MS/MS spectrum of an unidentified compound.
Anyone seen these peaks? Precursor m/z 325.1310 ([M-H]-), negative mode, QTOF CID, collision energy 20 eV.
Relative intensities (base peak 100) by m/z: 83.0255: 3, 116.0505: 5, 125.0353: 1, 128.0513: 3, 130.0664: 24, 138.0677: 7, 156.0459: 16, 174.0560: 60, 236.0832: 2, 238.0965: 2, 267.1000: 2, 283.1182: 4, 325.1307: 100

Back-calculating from [M-H]-, 325.1310 + 1.0073 yields a neutral mass of 326.1383 Da.
We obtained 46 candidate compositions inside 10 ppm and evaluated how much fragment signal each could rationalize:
C10H18N10OS -0.9 ppm, 99%
C17H18N4O3 +1.2 ppm, 100%
C11H19N8O2P +4.3 ppm, 100%
C10H15FN10O2 +5.9 ppm, 100%
Result: C17H18N4O3 (+1.2 ppm, RDBE 11). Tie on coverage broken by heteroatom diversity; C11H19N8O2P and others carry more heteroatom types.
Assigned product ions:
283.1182 C15H15N4O2-, loss of C2H2O
156.0459 C10H6NO-, loss of C7H11N3O2
138.0677 C6H8N3O-, loss of C11H9NO2
130.0664 C9H8N-, loss of C8H9N3O3
116.0505 C8H6N-, loss of C9H11N3O3
83.0255 C3H3N2O-, loss of C14H14N2O2
Output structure Cc1nnc(C2COCCN2C(=O)Cc2c[nH]c3ccccc23)o1, formula C17H18N4O3.
The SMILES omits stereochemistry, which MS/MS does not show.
